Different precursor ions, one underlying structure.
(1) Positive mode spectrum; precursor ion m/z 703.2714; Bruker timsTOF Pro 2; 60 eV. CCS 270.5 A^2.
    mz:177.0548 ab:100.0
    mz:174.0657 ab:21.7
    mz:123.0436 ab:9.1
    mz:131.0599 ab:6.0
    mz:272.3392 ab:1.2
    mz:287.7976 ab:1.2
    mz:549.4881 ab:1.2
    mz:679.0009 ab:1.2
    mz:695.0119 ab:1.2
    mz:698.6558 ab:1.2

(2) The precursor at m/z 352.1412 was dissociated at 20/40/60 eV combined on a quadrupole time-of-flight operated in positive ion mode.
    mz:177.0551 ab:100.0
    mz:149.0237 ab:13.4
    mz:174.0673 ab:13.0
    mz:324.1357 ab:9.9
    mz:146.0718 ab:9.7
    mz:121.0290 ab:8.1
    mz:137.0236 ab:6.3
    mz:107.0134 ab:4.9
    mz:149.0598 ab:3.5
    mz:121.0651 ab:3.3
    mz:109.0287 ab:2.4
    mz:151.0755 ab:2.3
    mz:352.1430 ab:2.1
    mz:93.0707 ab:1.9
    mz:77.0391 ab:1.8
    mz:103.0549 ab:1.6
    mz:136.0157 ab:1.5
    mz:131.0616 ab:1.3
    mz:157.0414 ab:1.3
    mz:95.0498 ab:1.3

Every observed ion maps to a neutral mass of 351.1321 from 703.2714 as [2M+H]+; 351.1339 from 352.1412 as [M+H]+.
Question: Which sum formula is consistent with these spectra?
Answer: C18H17N5O3
Question: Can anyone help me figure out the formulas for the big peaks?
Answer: from the [M+H]+ precursor, 177.0551 C10H9O3+; 149.0237 C8H5O3+; 137.0236 C7H5O3+; 121.0290 C7H5O2+; 107.0134 C6H3O2+
Question: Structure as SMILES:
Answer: c1(-n2cnnn2)cccc(NC(=O)c2ccc3c(c2)OCCCO3)c1C
